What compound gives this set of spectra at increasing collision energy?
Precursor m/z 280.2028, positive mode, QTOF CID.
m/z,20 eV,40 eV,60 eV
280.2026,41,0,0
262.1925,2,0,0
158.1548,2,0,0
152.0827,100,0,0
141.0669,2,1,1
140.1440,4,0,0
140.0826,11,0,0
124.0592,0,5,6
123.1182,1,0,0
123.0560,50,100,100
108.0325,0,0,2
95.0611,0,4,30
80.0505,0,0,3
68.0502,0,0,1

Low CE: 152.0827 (C7H10N3O+) most intense. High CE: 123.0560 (C6H7N2O+) most intense.
Adduct	[M+H]+
Formula	C15H25N3O2
Smiles	CCc1nc(C(=O)NCC2CCOC2C(C)(C)C)c[nH]1
